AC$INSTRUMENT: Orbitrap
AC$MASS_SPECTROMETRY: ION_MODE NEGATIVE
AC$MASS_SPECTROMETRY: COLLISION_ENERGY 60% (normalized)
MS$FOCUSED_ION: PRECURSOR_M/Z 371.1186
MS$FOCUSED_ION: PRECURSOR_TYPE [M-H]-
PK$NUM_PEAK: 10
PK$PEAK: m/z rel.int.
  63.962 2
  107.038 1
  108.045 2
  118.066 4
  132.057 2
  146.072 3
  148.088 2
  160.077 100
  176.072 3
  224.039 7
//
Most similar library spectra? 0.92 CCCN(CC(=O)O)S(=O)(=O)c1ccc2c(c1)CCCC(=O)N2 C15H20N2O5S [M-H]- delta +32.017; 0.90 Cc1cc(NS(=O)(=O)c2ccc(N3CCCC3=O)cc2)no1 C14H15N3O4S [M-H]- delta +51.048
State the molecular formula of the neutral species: C18H20N4O3S
Precursor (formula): C18H19N4O3S-
Annotated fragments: 224.039 C10H10NO3S-, 160.077 C10H10NO-, 118.066 C8H8N-
Connectivity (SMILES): Cc1ncc(NS(=O)(=O)c2ccc3c(c2)CCCC(=O)N3)c(C2CC2)n1
